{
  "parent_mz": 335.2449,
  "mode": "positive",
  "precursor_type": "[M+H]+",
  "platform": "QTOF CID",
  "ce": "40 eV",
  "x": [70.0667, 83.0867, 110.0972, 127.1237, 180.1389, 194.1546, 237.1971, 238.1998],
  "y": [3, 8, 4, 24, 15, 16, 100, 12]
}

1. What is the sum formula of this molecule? C18H30N4O2
2. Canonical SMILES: C1CC(NC(=O)C2CCCCC2)CCN1C(C)c1nnc(CC)o1
